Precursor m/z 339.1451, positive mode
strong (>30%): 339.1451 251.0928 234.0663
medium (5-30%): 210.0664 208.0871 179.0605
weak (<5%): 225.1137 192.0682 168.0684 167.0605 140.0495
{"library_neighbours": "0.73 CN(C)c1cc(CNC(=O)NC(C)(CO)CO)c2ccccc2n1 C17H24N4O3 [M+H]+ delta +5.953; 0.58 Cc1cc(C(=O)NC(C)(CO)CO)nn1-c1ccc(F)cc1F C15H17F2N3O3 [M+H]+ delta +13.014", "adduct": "[M+H]+", "neutral_mass": "338.1379", "candidate_formulas": "C18H18N4O3 (-0.2 ppm), C9H20FN8O3P (-0.5 ppm), C10H20ClFN8O2 (-1.0 ppm), C15H27FO3S2 (-2.2 ppm), C13H27ClN4S2 (+3.7 ppm); 27 CHNOPSFCl formulas within 5 ppm", "formula": "C18H18N4O3", "smiles": "Cc1nn(-c2ccccc2)c2ncc(NC(=O)C3(O)CCOC3)cc12", "instrument": "Orbitrap ID-X, MSn scans merged into one pseudo-MS2", "collision_energy": "NCE 15/20/40/60 merged"}
